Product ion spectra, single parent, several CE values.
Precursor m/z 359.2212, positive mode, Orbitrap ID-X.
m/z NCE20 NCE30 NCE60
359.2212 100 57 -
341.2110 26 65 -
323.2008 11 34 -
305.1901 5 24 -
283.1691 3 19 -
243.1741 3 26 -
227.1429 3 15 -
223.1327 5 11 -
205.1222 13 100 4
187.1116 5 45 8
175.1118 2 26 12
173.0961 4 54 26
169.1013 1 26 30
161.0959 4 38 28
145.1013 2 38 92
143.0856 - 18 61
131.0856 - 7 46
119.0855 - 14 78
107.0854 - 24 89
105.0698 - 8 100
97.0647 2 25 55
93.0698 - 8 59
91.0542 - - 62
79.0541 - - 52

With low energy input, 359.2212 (C22H31O4+) is the prominent product ion; with high energy input, 105.0698 (C8H9+) is.
- What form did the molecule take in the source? [M+H]+
- Label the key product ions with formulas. 341.2110 C22H29O3+; 323.2008 C22H27O2+; 305.1901 C22H25O+; 283.1691 C19H23O2+; 243.1741 C17H23O+; 227.1429 C16H19O+; 223.1327 C13H19O3+; 205.1222 C13H17O2+
- What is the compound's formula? C22H30O4
- What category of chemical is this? Lipids and lipid-like molecules > Steroids and steroid derivatives > Androstane steroids
- In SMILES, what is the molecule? CC12CCC(=O)C=C1C=CC1C2CCC2(C)C1CCC2(O)CCC(=O)O
- Identified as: Canrenoic acid
